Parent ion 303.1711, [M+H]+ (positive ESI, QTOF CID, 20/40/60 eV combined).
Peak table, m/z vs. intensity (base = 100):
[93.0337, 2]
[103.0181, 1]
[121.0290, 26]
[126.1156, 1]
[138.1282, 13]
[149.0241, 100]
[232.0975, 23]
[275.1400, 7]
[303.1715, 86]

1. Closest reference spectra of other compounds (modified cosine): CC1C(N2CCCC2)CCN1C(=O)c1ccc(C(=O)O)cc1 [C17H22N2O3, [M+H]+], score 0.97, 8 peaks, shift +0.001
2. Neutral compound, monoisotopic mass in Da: 302.1630
3. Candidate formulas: C14H23FN2O4 (-1.2 ppm), C9H24ClFN6O2 (+1.6 ppm), C17H22N2O3 (+2.6 ppm), C15H24F2N2S (+3.3 ppm), C16H27ClO3 (-3.5 ppm); 21 CHNOPSFCl formulas within 10 ppm
4. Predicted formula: C17H22N2O3
5. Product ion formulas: 275.1400 C15H19N2O3+, 232.0975 C13H14NO3+, 149.0241 C8H5O3+, 138.1282 C9H16N+, 121.0290 C7H5O2+
6. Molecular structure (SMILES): CC1C(N2CCCC2)CCN1C(=O)c1cccc(C(=O)O)c1
